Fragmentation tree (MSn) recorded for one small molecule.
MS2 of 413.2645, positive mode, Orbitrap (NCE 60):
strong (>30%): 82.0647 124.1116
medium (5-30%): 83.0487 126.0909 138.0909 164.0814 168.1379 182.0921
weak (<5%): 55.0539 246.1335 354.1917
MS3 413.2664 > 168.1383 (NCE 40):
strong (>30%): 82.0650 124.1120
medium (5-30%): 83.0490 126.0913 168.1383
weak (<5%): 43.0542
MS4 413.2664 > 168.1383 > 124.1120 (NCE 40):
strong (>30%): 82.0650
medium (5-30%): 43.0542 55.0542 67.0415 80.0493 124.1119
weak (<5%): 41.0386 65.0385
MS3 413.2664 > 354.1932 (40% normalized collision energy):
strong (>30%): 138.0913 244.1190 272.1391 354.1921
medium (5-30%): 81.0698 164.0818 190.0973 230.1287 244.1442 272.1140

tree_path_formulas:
C22H33N6O2+ -(C12H15N5O)-> C10H18NO+ -(C2H4O)-> C8H14N+
C22H33N6O2+ -(C3H9N)-> C19H24N5O2+
Precursor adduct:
[M+H]+
Give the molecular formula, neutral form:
C22H32N6O2
Deduced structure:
CC(C)N1CCC(CC(=O)N2CCc3c(c(-c4nc(C5CC5)no4)nn3C)C2)CC1
